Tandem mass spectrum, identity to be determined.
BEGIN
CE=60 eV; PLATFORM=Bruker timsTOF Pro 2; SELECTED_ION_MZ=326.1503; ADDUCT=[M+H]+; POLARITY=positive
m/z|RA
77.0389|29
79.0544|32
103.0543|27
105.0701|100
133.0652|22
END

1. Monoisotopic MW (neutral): 325.1426
2. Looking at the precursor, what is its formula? C18H20N3O3+
3. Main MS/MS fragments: 133.0652 C9H9O+, 105.0701 C8H9+, 103.0543 C8H7+, 77.0389 C6H5+
4. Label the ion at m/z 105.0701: C8H9+
5. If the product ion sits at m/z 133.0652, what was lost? C9H11N3O2
6. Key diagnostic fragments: 77.0389 = phenyl
7. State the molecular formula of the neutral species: C18H19N3O3
8. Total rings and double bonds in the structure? 11
9. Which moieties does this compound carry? amide, benzene ring, pyrrolidine
10. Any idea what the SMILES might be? Cc1cc(C)cc(C(=O)N2CC3CC2C3c2ocnc2C(N)=O)c1
11. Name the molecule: 5-[2-(3,5-dimethylbenzoyl)-2-azabicyclo[2.1.1]hexan-5-yl]-1,3-oxazole-4-carboxamide
